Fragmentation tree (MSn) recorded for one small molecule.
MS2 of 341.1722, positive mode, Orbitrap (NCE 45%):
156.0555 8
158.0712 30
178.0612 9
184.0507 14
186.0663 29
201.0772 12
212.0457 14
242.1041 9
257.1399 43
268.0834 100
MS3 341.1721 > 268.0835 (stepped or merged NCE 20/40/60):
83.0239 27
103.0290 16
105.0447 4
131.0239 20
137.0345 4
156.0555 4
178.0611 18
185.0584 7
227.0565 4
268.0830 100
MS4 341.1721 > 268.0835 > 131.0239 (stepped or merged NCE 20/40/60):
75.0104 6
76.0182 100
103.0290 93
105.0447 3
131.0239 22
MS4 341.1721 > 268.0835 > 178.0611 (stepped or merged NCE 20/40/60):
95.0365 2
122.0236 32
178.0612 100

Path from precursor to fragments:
C17H21N6O2+ -(C4H11N)-> C13H10N5O2+ -(C6H7N3O)-> C7H3N2O+
What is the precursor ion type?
[M+H]+
Formula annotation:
C17H20N6O2
Compound:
N-BUTYL-5-METHYL-1-[4-(3-METHYL-1,2,4-OXADIAZOL-5-YL)PYRIDIN-2-YL]-1H-PYRAZOLE-4-CARBOXAMIDE
Structural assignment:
CCCCNC(=O)c1cnn(-c2cc(-c3nc(C)no3)ccn2)c1C
